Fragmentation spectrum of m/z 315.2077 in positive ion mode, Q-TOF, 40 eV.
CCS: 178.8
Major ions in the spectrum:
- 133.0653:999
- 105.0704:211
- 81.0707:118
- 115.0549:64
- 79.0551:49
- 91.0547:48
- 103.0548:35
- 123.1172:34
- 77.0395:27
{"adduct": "[M+H]+", "precursor_ion": "C19H27N2O2+", "fragments": "133.0653 C9H9O+; 105.0704 C8H9+; 81.0707 C6H9+", "diagnostic_ions": "91.0547 = benzyl/tropylium, 77.0395 = phenyl", "formula": "C19H26N2O2", "rdbe": "8", "groups": "alcohol, urea, benzene ring", "smiles": "c1cccc2c1C(NC(=O)NCCC1=CCCCCC1)C(O)C2"}
